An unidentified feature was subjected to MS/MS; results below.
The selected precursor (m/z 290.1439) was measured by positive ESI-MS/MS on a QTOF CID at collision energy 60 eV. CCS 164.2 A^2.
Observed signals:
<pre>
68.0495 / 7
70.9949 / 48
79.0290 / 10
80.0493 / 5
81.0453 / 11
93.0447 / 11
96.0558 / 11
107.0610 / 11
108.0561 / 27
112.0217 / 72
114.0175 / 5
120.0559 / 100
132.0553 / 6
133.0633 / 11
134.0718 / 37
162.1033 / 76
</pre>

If [M+H]+ is correct, the neutral compound is 290.1439 - 1.0073 = 289.1366 Da.
A 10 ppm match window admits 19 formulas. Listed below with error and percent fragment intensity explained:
C14H19N5S +1.8 ppm, 99%
C11H20FN5OS -2.2 ppm, 97%
C11H17F2N5O2 +5.5 ppm, 99%
C16H20ClN3 +7.1 ppm, 72%
C16H17F2N3 -8.4 ppm, 72%
Fragment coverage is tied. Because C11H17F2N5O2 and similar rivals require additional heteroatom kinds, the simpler C14H19N5S is chosen (+1.8 ppm; RDBE 8).
My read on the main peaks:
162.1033 C9H12N3+, loss of C5H8N2S
134.0718 C7H8N3+, loss of C7H12N2S
133.0633 C7H7N3+, loss of C7H13N2S
120.0559 C6H6N3+, loss of C8H14N2S
112.0217 C5H6NS+, loss of C9H14N4
108.0561 C5H6N3+, loss of C9H14N2S
96.0558 C4H6N3+, loss of C10H14N2S
93.0447 C5H5N2+, loss of C9H15N3S
81.0453 C4H5N2+, loss of C10H15N3S
Parts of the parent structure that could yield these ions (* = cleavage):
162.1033 *CC1CCCN1c1cccnn1
134.0718 *CCCN(*)c1cccnn1
133.0633 *CCCN(*)c1cccnn1
120.0559 *CCN(*)c1cccnn1
The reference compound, Cc1ncc(CNCC2CCCN2c2cccnn2)s1, has the formula C14H19N5S.
